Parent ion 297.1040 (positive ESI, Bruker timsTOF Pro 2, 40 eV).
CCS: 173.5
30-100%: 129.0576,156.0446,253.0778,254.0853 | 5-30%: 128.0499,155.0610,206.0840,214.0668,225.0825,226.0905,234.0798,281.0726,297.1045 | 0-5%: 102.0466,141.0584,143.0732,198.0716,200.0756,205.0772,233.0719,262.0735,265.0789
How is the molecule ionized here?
[M+H]+
The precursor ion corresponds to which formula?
C17H14FN2O2+
Identify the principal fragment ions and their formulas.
281.0726 C16H10FN2O2+; 254.0853 C15H11FN2O+; 253.0778 C15H10FN2O+; 156.0446 C10H6NO+; 129.0576 C9H7N+; 128.0499 C9H6N+
Which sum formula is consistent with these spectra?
C17H13FN2O2
Rings/DBs:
12
Identify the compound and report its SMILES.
COc1ccc(F)c(NC(=O)c2ccc3ncccc3c2)c1
